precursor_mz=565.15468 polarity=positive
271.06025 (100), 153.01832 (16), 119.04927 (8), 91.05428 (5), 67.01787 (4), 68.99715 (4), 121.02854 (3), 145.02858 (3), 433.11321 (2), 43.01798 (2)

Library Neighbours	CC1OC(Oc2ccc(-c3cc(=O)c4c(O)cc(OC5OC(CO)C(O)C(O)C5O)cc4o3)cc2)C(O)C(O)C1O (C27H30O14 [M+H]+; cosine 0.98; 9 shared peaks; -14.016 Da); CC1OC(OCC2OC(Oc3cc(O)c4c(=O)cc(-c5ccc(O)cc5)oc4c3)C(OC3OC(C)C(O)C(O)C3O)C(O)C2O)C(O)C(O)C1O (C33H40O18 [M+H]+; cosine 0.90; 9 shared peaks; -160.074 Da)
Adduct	[M+H]+
Formula	C26H28O14
Fragments	271.06025 C15H11O5+, 153.01832 C7H5O4+, 119.04927 C8H7O+, 68.99715 C3HO2+, 67.01787 C4H3O+
Np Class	Shikimates and Phenylpropanoids; Flavonoids
Smiles	O=c1cc(-c2ccc(O)cc2)oc2cc(OC3OC(CO)C(O)C(O)C3OC3OCC(O)(CO)C3O)cc(O)c12
Name	apiin
Instrument	Orbitrap ID-X, MSn scans merged into one pseudo-MS2
Collision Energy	stepped or merged NCE 20/30/40/60
